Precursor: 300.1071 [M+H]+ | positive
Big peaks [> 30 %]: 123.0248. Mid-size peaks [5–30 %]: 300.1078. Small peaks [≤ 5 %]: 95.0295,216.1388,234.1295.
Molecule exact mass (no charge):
299.0991
What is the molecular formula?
C14H18FNO3S
Peak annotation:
123.0248 C7H4FO+
Elucidated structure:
C(C)CN(C(=O)c1ccccc1F)C1CCS(=O)(=O)C1
Instrument:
Bruker timsTOF Pro 2
Energy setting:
20 eV
CCS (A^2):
161.1
